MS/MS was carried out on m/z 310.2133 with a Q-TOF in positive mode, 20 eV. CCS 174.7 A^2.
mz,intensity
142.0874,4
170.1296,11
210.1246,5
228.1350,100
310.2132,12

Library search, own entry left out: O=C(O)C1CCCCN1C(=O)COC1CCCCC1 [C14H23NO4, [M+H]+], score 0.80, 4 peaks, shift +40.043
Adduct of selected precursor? [M+H]+
Enter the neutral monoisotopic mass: 309.2052
Formula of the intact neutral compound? C16H27N3O3
Precursor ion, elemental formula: C16H28N3O3+
Interpreted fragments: 228.1350 C10H18N3O3+; 210.1246 C10H16N3O2+; 170.1296 C8H16N3O+
Index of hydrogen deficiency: 5
Canonical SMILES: O=C(COC1CCCCC1)N1CCCC(N2CCNC2=O)C1
